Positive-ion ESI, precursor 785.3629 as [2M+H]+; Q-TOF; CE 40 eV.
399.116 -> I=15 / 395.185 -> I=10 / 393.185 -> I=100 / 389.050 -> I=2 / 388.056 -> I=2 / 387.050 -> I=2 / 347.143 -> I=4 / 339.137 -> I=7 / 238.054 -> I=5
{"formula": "C20H28N2O4S", "groups": "amide, sulfonamide, benzene ring, pyrrolidine", "name": "N-(cyclopropylmethyl)-3-{2-ethoxy-6-azaspiro[3.4]octane-6-carbonyl}benzene-1-sulfonamide", "smiles": "CCOC1CC2(CCN(C(=O)c3cccc(S(=O)(=O)NCC4CC4)c3)C2)C1"}
